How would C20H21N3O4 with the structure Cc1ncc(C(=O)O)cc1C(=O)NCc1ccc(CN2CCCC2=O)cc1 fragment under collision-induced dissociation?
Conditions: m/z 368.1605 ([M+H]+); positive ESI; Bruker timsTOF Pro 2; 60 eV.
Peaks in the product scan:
high (> 30 %) at m/z 136.0399 / 164.0351.
mid (5–30 %) at m/z 105.0702 / 91.0543 / 188.1071 / 103.0546 / 132.0813 / 108.0446 / 120.0811 / 92.0494 / 120.0447 / 80.0499 / 160.1126 / 148.0399 / 118.0657 / 128.0627.
Collision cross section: 178.3
